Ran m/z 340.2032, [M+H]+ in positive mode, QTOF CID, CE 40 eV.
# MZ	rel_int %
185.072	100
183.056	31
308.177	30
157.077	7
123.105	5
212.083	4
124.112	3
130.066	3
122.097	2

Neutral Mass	339.1947
Precursor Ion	C20H26N3O2+
Fragments	308.177 C19H22N3O+; 212.083 C12H10N3O+; 185.072 C11H9N2O+; 183.056 C11H7N2O+; 157.077 C10H9N2+; 123.105 C8H13N+
Neutral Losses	CH4O (methanol) to 308.177
Formula	C20H25N3O2
Rdbe	10
Groups	amide; methoxy; benzene ring; piperidine; pyrazole
Smiles	COCc1c(C(=O)N2CCCC3CCCC32)cnn1-c1ccccc1
Name	5-(methoxymethyl)-4-{octahydro-1H-cyclopenta[b]pyridine-1-carbonyl}-1-phenyl-1H-pyrazole
